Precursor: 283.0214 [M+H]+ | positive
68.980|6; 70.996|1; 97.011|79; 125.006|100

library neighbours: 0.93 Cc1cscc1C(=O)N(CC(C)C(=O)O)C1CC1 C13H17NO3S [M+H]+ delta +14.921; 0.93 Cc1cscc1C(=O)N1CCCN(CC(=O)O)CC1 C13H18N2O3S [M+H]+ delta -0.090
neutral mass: 282.0133
formula: C11H10N2O3S2
fragments: 125.006 C6H5OS+; 97.011 C5H5S+; 68.980 C3HS+
name: 2-{[(4-methylthiophen-3-yl)formamido]methyl}-1,3-thiazole-4-carboxylic acid
smiles: Cc1cscc1C(=O)NCc1nc(C(=O)O)cs1
instrument: Bruker timsTOF Pro 2
collision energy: 60 eV
ccs: 162.2
